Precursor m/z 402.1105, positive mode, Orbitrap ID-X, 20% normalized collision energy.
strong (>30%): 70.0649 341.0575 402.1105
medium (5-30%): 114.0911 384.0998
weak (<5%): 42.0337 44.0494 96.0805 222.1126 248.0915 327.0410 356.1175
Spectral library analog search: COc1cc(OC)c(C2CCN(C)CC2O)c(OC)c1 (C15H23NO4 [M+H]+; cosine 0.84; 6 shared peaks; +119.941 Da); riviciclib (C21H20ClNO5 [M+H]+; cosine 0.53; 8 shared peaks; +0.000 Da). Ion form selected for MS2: [M+H]+. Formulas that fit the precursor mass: C21H20ClNO5 (+0.6 ppm), C22H24ClNS2 (-1.6 ppm), C16H21Cl2N5O3 (+2.7 ppm), C15H15F4N7S (-3.4 ppm), C12H19ClF3N7OS (+4.9 ppm); 92 CHNOPSFCl formulas within 5 ppm. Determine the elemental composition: C21H20ClNO5. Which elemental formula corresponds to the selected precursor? C21H21ClNO5+. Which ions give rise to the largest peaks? 384.0998 C21H19ClNO4+, 341.0575 C19H14ClO4+, 70.0649 C4H8N+. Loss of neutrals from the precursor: H2O (water) to 384.0998. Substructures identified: phenol; alcohol; tertiary amine; benzene ring; piperidine; aryl chloride. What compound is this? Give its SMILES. CN1CCC(c2c(O)cc(O)c3c(=O)cc(-c4ccccc4Cl)oc23)C(O)C1. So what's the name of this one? Flavopiridol.
